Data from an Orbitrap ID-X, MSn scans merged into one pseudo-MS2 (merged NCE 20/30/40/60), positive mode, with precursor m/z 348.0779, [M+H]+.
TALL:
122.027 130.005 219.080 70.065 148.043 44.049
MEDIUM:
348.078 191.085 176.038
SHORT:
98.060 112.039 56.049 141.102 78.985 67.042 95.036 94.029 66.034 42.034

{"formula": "C13H18ClN3O4S", "fragments": "219.080 C8H15N2O3S+; 130.005 C5H5ClNO+; 122.027 C3H8NO2S+", "diagnostic_ions": "70.065 = pyrrolinium (proline/pyrrolidine immonium)", "smiles": "CN(CC(=O)N1CCC(Oc2ccncc2Cl)C1)S(C)(=O)=O"}
